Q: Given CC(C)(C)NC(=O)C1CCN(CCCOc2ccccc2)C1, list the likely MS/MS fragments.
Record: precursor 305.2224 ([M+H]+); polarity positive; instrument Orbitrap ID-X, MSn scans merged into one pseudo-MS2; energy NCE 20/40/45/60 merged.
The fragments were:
abundant: 109.076	138.091	231.149	249.160	305.222
less abundant: 77.038	84.081	94.065	107.049	108.081	137.107	232.133
